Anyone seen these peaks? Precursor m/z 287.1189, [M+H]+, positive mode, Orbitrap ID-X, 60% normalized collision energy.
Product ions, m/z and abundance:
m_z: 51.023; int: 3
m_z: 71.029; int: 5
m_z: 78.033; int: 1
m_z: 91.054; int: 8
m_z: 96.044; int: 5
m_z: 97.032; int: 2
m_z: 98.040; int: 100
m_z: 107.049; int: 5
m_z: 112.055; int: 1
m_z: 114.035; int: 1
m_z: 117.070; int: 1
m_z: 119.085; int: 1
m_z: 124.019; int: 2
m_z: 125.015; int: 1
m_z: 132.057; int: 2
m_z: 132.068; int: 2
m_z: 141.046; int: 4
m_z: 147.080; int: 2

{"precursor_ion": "C16H16FN2O2+", "fragments": "141.046 C6H6FN2O+, 107.049 C7H7O+, 98.040 C5H5FN+, 96.044 C5H6NO+, 91.054 C7H7+", "formula": "C16H15FN2O2", "smiles": "O=C(NC1CCc2ccccc2OC1)c1ccncc1F"}
